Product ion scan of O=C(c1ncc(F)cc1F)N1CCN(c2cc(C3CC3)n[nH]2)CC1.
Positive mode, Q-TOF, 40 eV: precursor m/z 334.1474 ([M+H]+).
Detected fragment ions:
#, m/z (Th), Abundance, Annotation
1, 114.0156, 0.67, C5H2F2N+
2, 122.0721, 0.10, 
3, 124.0872, 0.05, C6H10N3+
4, 136.0872, 0.16, C7H10N3+
5, 141.0263, 0.46, C6H3F2N2+
6, 142.0102, 1.00, C6H2F2NO+
7, 150.1029, 0.61, C8H12N3+
8, 177.1143, 0.09, 
9, 185.0525, 0.58, C8H7F2N2O+
10, 190.1219, 0.09, 
11, 191.1291, 0.13, C10H15N4+
12, 211.0681, 0.30, C10H9F2N2O+
13, 271.0995, 0.55, C14H12FN4O+
14, 291.1056, 0.09, C14H13F2N4O+
15, 296.1315, 0.07, 
16, 334.1476, 0.08, C16H18F2N5O+
Collision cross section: 172.8
